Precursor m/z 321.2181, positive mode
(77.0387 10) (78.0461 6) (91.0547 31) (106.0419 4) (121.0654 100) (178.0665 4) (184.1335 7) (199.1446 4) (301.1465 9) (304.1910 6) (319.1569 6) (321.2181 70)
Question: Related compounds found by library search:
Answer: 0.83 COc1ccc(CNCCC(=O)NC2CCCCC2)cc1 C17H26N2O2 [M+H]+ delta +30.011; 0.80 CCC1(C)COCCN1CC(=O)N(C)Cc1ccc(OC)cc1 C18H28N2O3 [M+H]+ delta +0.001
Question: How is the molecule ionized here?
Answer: [M+H]+
Question: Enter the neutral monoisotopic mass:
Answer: 320.2100
Question: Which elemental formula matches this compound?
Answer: C18H28N2O3
Question: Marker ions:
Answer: 91.0547 = benzyl/tropylium; 77.0387 = phenyl
Question: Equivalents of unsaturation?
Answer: 6
Question: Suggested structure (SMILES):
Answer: COc1cccc(COC(C)C(=O)N2CCCC(C)C2CN)c1
Question: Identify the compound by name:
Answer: 1-[2-(aminomethyl)-3-methylpiperidin-1-yl]-2-[(3-methoxyphenyl)methoxy]propan-1-one
Question: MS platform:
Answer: Bruker timsTOF Pro 2
Question: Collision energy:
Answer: stepped 20/40/60 eV
Question: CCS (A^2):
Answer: 171.3
